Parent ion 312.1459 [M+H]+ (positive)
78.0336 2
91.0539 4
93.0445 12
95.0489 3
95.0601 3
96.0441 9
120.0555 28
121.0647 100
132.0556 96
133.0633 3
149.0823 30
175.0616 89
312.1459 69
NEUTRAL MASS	311.1382
CANDIDATE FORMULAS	C16H17N5O2 (+1.3 ppm), C11H20F3N5S (-1.7 ppm), C13H18FN5O3 (-2.4 ppm), C11H18ClN9 (+4.0 ppm); 13 CHNOPSFCl formulas within 5 ppm
FORMULA	C16H17N5O2
PRECURSOR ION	C16H18N5O2+
FRAGMENTS	175.0616 C8H7N4O+; 149.0823 C7H9N4+; 132.0556 C7H6N3+; 121.0647 C8H9O+; 120.0555 C6H6N3+
DIAGNOSTIC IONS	121.0647 = methoxybenzyl, 91.0539 = benzyl/tropylium
SMILES	COc1ccc(CNC(=O)NCc2nnc3ccccn23)cc1
INSTRUMENT	Orbitrap ID-X
COLLISION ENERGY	NCE 20/30/60 merged
